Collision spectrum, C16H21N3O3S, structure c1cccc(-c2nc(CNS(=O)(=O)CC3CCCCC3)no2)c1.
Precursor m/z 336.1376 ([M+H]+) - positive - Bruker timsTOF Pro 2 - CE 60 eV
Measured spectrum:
| m/z | rel. int. | ion |
|---|---|---|
| 67.056 | 4 | C5H7+ |
| 69.070 | 8 | C5H9+ |
| 77.039 | 100 | C6H5+ |
| 93.070 | 2 |  |
| 95.086 | 22 | C7H11+ |
| 97.102 | 12 | C7H13+ |
| 103.042 | 4 |  |
| 104.050 | 5 |  |
| 105.034 | 82 |  |
| 129.057 | 12 |  |
Ion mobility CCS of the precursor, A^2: 182.5
